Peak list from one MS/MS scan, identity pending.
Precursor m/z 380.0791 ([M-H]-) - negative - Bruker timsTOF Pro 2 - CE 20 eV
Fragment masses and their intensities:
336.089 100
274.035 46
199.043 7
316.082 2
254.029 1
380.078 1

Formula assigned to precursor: C15H17F3NO5S-. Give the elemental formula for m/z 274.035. C11H10F2NO3S-. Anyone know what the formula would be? C15H18F3NO5S. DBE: 6. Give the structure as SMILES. CC(C)Oc1ccc(S(=O)(=O)N2CCC(C(=O)O)(C(F)(F)F)C2)cc1.
